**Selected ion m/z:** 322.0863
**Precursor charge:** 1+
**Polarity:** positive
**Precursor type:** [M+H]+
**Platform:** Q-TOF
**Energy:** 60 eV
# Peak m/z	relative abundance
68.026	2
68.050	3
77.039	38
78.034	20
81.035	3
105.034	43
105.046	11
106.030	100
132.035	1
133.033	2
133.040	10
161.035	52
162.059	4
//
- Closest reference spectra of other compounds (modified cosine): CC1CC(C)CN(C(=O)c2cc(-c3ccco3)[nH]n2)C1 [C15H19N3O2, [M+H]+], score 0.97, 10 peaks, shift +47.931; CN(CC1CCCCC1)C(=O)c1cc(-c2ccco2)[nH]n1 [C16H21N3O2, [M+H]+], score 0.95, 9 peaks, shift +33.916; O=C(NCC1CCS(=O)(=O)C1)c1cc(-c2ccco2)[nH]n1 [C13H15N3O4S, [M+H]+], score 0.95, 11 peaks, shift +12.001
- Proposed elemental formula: C14H15N3O4S
- Assign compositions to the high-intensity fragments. 162.059 C6H12NO2S+; 161.035 C8H5N2O2+; 133.040 C7H5N2O+; 105.046 C6H5N2+; 105.034 C7H5O+; 78.034 C5H4N+; 77.039 C6H5+
- Give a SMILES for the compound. O=C(c1cc(-c2ccco2)[nH]n1)N1CC2CCS(=O)(=O)C2C1
